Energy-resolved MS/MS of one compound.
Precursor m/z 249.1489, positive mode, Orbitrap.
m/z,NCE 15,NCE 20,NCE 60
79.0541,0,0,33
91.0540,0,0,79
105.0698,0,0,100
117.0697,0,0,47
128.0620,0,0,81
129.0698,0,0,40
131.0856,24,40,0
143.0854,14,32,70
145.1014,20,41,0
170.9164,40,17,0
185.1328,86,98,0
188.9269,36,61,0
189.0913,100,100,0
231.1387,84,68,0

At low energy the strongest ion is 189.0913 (C12H13O2+), but at high energy 105.0698 (C8H9+) outgrows it.
Question: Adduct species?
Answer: [M+H]+
Question: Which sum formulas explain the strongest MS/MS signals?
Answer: 231.1387 C15H19O2+; 189.0913 C12H13O2+; 185.1328 C14H17+; 145.1014 C11H13+; 143.0854 C11H11+; 131.0856 C10H11+; 129.0698 C10H9+; 128.0620 C10H8+
Question: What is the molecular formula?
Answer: C15H20O3
Question: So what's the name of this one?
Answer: Arteannuin B
Question: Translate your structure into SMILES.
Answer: C=C1C(=O)OC23C1CCC(C)C2CCC1(C)OC13
Question: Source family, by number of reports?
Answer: Asteraceae
